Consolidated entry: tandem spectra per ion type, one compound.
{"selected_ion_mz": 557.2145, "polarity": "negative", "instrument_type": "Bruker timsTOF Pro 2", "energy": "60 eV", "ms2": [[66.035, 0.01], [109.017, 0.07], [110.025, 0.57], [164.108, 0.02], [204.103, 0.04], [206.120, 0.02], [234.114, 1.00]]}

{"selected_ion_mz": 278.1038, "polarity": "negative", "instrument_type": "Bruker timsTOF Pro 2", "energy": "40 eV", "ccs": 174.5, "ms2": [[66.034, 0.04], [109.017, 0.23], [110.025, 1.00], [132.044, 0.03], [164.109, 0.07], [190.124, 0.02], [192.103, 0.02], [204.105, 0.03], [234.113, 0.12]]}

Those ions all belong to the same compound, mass 279.1109 from 557.2145 as [2M-H]-; 279.1111 from 278.1038 as [M-H]-.
So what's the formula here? C14H17NO5
What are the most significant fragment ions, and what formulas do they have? from the [2M-H]- precursor, 234.114 C13H16NO3-, 204.103 C12H14NO2-, 110.025 C5H4NO2-, 109.017 C5H3NO2-
Structure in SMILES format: O=C(O)c1ccc(C(=O)NC2CCCC3OCCC23)o1
